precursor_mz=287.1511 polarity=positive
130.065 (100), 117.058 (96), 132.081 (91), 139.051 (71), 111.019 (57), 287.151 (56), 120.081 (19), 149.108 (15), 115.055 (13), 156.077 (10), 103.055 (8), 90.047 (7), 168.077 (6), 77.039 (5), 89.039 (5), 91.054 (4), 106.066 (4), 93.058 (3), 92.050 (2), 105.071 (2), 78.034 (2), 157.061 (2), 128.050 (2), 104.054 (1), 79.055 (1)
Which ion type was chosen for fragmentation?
[M+H]+
exact_mass_neutral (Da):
286.1430
Candidate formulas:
C9H24Cl2N6 (-0.4 ppm), C13H23N2O3P (-2.8 ppm), C15H18N4O2 (+3.0 ppm), C15H26OS2 (+4.6 ppm), C12H24F2O3S (+8.4 ppm); 23 CHNOPSFCl formulas within 10 ppm
Candidate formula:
C15H18N4O2
Precursor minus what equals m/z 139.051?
C9H12N2
Putative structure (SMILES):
CCOc1cc(C(=O)NCC2CC2c2cccnc2)n[nH]1
MS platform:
Bruker timsTOF Pro 2
Which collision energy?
stepped 20/40/60 eV
Collision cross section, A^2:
174.7
